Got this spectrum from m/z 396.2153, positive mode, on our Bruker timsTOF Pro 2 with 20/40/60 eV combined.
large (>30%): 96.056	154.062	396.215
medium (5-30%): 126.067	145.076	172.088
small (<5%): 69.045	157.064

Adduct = [M+H]+
Formula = C20H25N7O2
Smiles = Cn1cnnc1COCC(=O)N1Cc2cnn(-c3ccccn3)c2CC(C)(C)C1
